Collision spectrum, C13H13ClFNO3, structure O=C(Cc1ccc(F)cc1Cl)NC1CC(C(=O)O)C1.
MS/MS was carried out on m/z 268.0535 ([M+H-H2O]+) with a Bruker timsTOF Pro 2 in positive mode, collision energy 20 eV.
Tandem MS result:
mz[70.066] = 0.03 (C4H8N+); mz[71.049] = 0.19 (C4H7O+); mz[98.061] = 0.83 (C5H8NO+); mz[99.045] = 0.18 (C5H7O2+); mz[143.007] = 0.38 (C7H5ClF+); mz[268.054] = 1.00 (C13H12ClFNO2+)
Collision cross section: 153.5
